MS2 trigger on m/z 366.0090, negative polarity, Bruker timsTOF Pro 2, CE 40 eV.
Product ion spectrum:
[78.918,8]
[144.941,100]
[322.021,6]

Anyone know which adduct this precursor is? [M-H]-
Elemental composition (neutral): C14H14BrN3O4
Which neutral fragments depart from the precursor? CO2 (carbon dioxide) to 322.021
Signature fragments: 78.918 = bromide
Annotated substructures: carboxylic acid; amide; pyrrolidine; furan; pyrazole; aryl bromide
Assigned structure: O=C(O)C1CCCN1C(=O)c1ccc(Cn2cc(Br)cn2)o1
